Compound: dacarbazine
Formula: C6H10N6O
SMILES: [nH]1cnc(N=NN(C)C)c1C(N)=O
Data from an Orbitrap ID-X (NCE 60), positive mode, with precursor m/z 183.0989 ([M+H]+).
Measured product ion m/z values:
40.018   4%, 42.034   7% <C2H4N+>, 44.049   7% <C2H6N+>, 46.065   14% <C2H8N+>, 54.034   3%, 55.029   19% <C2H3N2+>, 56.049   7%, 65.013   100% <C3HN2+>, 67.029   15% <C3H3N2+>, 68.013   18%, 68.037   85% <C3H4N2+>, 80.037   14%, 81.045   3%, 83.060   5%, 93.008   7% <C4HN2O+>, 94.040   4% <C4H4N3+>, 95.024   4% <C4H3N2O+>, 95.060   4%, 113.034   13%, 123.043   41%
